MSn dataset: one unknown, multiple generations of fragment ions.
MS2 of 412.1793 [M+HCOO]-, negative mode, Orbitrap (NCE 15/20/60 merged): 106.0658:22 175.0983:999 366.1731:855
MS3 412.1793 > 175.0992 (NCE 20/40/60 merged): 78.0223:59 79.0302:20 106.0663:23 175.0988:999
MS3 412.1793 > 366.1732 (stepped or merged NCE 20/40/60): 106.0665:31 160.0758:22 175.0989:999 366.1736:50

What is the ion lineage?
C21H23FN5O3- -(C12H12FNO3)-> C9H11N4-
C21H23FN5O3- -(CH2O2)-> C20H21FN5O-
FORMULA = C20H22FN5O
SMILES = CC(C)c1nnc2ccc(NC(=O)NC3CC(c4cccc(F)c4)C3)cn12
